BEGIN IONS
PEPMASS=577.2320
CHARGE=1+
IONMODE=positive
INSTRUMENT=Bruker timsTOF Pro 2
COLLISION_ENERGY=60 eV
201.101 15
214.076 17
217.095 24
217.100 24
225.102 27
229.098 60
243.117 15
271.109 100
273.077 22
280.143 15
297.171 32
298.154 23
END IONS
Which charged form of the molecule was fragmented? [2M+H]+. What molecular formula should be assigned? C15H16N2O4. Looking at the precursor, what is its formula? C30H33N4O8+. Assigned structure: O=C(O)C1CC1C(=O)Nc1cccc(N2CCCC2=O)c1. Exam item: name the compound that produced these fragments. 2-{[3-(2-oxopyrrolidin-1-yl)phenyl]carbamoyl}cyclopropane-1-carboxylic acid.
